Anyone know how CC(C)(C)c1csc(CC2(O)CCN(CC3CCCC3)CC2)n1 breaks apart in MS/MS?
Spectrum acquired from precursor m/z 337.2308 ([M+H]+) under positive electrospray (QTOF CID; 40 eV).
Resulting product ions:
strong (>30%): 208.1164
medium (5-30%): 83.0865 100.0764 112.1129 156.0849 164.1443 182.1548 220.1163 222.1320 319.2209
weak (<5%): 154.0693 193.0927
